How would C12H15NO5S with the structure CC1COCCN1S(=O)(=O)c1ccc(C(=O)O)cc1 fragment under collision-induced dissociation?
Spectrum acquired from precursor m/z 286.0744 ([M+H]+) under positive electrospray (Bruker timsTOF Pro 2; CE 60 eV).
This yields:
86.0600:100 "C4H8NO+",65.0386:93 "C5H5+",75.0231:57 "C6H3+",121.0273:40 "C7H5O2+",103.0181:30 "C7H3O+",93.0336:29 "C6H5O+",71.0723:14 "C4H9N+",61.0071:5,72.0419:4 "C3H6NO+",74.0160:4 "C6H2+",101.0825:4 "C5H11NO+",77.0382:4 "C6H5+",118.0637:4,97.0103:3 "C5H5S+",90.0438:3
